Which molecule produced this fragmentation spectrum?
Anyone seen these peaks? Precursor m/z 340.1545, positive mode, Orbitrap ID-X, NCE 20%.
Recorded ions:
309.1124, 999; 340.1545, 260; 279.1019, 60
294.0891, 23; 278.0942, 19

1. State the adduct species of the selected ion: [M+H]+
2. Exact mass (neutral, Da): 339.1471
3. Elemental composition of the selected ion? C20H22NO4+
4. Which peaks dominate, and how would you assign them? 309.1124 C19H17O4+; 279.1019 C18H15O3+
5. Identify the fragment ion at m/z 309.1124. C19H17O4+
6. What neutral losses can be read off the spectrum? CH5N (methylamine) to 309.1124
7. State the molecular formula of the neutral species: C20H21NO4
8. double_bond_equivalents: 11
9. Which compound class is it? Aporphines
10. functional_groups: methoxy; tertiary amine; benzene ring
11. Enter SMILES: COc1ccc2c(c1OC)CC1c3c(cc4c(c3-2)OCO4)CCN1C
12. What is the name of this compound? Crebanine
13. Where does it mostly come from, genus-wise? Stephania
